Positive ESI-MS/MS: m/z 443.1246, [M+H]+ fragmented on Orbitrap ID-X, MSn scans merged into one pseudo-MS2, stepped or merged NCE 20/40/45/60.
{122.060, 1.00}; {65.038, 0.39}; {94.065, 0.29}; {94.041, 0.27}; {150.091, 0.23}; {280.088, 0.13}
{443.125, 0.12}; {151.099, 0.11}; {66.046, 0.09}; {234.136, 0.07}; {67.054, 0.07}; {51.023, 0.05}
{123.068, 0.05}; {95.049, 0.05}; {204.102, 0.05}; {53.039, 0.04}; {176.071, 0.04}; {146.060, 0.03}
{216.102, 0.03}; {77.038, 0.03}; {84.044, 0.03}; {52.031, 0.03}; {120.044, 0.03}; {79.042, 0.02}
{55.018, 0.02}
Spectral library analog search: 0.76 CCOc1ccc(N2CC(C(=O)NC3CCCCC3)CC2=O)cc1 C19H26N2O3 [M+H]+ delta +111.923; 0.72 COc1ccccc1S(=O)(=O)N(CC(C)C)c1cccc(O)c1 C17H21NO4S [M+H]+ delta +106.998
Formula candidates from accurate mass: C20H21F3N2O4S (-0.2 ppm), C18H18N8O4S (+0.3 ppm), C19H26ClF3O4S (-4.3 ppm), C24H19N4O3P (-4.9 ppm); 161 CHNOPSFCl formulas within 5 ppm
So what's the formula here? C20H21F3N2O4S
Annotate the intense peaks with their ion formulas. 122.060 C7H8NO+; 94.065 C6H8N+; 65.038 C5H5+
SMILES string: CCOc1ccc(N2CC(CNS(=O)(=O)c3ccccc3C(F)(F)F)CC2=O)cc1
